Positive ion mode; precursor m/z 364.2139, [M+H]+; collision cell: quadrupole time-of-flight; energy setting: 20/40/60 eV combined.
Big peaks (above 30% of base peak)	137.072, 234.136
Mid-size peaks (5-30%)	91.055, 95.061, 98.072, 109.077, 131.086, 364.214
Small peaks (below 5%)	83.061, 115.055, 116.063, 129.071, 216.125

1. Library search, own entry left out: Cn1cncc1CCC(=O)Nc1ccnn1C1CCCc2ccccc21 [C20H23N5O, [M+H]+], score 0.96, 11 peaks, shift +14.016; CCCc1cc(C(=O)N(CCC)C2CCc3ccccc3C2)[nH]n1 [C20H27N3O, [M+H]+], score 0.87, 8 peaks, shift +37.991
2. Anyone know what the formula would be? C21H25N5O
3. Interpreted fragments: 234.136 C11H16N5O+; 137.072 C7H9N2O+; 131.086 C10H11+; 95.061 C5H7N2+; 91.055 C7H7+
4. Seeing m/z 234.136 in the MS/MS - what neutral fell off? C10H10
5. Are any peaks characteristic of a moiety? 91.055 = benzyl/tropylium
6. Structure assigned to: N-[4-methyl-1-(1,2,3,4-tetrahydronaphthalen-1-yl)-1H-pyrazol-5-yl]-3-(1-methyl-1H-imidazol-5-yl)propanamide
7. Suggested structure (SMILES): Cc1cnn(C2CCCc3ccccc32)c1NC(=O)CCc1cncn1C
